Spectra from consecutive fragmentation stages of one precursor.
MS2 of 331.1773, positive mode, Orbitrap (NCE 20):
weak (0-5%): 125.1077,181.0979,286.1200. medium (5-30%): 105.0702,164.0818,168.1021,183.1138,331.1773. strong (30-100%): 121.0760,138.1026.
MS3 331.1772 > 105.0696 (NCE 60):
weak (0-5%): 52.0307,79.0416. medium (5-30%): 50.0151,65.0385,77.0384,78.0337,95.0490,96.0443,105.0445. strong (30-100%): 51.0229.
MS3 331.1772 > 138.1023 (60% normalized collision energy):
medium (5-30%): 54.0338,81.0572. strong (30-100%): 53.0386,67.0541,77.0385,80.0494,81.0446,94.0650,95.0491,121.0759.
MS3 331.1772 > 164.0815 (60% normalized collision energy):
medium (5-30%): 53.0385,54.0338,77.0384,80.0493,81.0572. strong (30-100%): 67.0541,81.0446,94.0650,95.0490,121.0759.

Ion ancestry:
C17H23N4O3+ -(C9H14N4O3)-> C8H9+
C17H23N4O3+ -(C10H11NO3)-> C7H12N3+
C17H23N4O3+ -(C9H13NO2)-> C8H10N3O+
{"adduct": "[M+H]+", "formula": "C17H22N4O3", "smiles": "c1cc(OCC)c(OC)cc1NC(=O)NC1CCc2[nH]ncc2C1"}
